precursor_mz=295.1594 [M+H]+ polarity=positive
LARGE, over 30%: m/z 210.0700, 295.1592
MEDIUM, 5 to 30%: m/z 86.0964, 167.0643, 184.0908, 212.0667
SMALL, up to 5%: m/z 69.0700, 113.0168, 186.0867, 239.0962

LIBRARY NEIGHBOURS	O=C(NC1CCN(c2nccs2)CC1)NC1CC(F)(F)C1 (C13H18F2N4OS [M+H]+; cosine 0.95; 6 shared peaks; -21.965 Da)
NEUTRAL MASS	294.1514
CANDIDATE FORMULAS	C11H23FN4O2S (-1.5 ppm), C14H22N4OS (+2.3 ppm), C16H23ClN2O (+7.6 ppm); 21 CHNOPSFCl formulas within 10 ppm
FORMULA	C14H22N4OS
GROUPS	urea; piperidine; thiazole
SMILES	CC1(C)CC1NC(=O)NC1CCN(c2nccs2)CC1
INSTRUMENT	Bruker timsTOF Pro 2
COLLISION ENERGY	20 eV
CCS	171.0
